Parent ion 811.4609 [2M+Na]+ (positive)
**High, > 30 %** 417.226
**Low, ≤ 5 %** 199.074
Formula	C23H30N4O2
Precursor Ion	C46H60N8NaO4+
Rdbe	11
Smiles	Cc1cccc(C2(C(=O)NC3CCCN(c4ncc[nH]c4=O)C3)CCCCC2)c1
Instrument	Bruker timsTOF Pro 2
Collision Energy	60 eV
Ccs	285.1
